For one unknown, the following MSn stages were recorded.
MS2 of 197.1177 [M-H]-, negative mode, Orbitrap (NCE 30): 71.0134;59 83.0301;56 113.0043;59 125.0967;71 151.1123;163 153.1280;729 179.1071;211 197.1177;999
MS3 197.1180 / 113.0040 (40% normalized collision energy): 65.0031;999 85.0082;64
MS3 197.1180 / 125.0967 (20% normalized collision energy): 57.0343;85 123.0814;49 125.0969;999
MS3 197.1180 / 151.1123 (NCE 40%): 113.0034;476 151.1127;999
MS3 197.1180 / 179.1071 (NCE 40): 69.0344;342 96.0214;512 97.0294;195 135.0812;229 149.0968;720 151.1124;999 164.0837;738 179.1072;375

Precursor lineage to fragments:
C11H17O3-, minus C3H4O2 gives C8H13O-
C11H17O3-, minus CH2O2 gives C10H15O-
C11H17O3-, minus H2O gives C11H15O2-
Identify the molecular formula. C11H18O3. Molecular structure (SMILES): O=C(O)C1CC(O)(C2CCCCC2)C1.
